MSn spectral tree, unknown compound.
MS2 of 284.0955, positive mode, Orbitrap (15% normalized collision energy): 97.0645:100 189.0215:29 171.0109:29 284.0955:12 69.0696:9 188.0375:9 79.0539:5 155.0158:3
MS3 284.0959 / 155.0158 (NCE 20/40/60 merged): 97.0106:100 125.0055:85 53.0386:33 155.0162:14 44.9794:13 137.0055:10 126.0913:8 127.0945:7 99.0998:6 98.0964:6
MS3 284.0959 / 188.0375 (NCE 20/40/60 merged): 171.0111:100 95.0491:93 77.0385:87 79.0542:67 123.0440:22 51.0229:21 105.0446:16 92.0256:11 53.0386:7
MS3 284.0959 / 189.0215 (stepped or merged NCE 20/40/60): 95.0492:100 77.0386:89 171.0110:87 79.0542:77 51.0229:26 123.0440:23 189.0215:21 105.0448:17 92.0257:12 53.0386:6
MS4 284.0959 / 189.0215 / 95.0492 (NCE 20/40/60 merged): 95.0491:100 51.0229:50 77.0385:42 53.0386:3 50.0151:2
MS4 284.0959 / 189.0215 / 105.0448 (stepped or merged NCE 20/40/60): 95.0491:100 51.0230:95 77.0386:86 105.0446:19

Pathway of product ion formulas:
C13H18NO4S+, minus C6H11NO2 gives C7H7O2S+
C13H18NO4S+, minus C6H8O gives C7H10NO3S+
Precursor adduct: [M+H]+. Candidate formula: C13H17NO4S. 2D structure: c1(S(=O)(=O)NC(=O)C2CC2(C)C)ccccc1OC.
